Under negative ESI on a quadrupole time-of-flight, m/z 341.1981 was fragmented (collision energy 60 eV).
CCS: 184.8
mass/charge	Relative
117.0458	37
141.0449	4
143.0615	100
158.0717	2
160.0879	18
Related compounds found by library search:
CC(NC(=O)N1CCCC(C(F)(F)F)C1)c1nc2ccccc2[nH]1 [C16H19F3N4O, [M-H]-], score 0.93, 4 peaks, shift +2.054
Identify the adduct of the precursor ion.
[M-H]-
Molecular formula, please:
C19H26N4O2
Molecular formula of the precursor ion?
C19H25N4O2-
Which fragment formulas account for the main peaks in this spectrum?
160.0879 C9H10N3-; 143.0615 C9H7N2-; 141.0449 C9H5N2-; 117.0458 C7H5N2-
Groups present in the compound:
amide, tertiary amine, benzene ring, morpholine, imidazole
Elucidated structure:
CC(NC(=O)C1COCCN1C1CCCC1)c1nc2ccccc2[nH]1
